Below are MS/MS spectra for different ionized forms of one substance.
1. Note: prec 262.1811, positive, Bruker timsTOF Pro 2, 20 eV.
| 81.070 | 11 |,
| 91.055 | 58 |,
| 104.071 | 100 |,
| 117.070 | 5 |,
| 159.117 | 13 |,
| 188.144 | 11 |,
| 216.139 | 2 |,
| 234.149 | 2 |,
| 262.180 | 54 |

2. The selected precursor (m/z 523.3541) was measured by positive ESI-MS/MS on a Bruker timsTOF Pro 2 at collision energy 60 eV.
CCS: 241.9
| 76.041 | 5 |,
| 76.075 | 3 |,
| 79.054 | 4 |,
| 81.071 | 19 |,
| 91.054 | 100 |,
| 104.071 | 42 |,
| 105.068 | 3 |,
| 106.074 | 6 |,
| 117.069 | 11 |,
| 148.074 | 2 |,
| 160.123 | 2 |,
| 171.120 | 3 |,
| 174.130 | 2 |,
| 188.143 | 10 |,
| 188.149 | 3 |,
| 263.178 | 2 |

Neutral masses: 261.1738 from 262.1811 as [M+H]+, 261.1734 from 523.3541 as [2M+H]+.
What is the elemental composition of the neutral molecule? C16H23NO2
Fragment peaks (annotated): from the [2M+H]+ precursor, 188.143 C13H18N+, 117.069 C9H9+, 104.071 C4H10NO2+, 91.054 C7H7+, 81.071 C6H9+
Top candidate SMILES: CCOCC(=O)NC1CCC(Cc2ccccc2)C1
